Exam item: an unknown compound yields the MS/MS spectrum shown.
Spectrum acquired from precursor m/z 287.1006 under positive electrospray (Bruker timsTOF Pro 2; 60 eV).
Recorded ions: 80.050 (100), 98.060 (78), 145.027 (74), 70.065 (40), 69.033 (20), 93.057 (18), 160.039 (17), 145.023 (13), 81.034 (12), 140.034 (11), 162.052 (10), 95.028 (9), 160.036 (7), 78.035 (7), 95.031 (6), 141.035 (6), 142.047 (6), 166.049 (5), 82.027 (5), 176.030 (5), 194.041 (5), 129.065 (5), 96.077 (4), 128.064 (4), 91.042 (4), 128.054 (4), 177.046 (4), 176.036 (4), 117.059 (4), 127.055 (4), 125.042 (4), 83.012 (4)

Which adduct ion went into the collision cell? [M+H]+. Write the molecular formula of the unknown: C13H13F3N2O2. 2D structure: O=C1CC(C(=O)Nc2cccc(C(F)(F)F)c2)CCN1.
